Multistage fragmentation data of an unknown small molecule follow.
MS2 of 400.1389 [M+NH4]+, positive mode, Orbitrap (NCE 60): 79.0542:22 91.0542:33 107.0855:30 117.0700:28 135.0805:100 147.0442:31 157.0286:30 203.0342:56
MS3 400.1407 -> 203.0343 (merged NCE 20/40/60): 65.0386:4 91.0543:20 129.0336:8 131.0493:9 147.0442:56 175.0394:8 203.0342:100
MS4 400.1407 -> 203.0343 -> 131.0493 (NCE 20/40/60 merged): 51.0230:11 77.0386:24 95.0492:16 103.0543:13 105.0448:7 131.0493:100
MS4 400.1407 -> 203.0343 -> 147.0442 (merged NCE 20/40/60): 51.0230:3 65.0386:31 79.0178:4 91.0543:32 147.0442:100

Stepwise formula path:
C21H22NO7+ -(C10H15NO3)-> C11H7O4+ -(C2O3)-> C9H7O+
C21H22NO7+ -(C10H15NO3)-> C11H7O4+ -(C2O2)-> C9H7O2+
Provide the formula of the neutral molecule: C21H18O7. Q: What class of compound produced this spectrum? Coumarins and derivatives / Furanocoumarins. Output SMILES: CC1=CC(CC2(C)OC2COc2c3occc3cc3ccc(=O)oc23)OC1=O. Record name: 2',3'-Epoxyindicolactone.
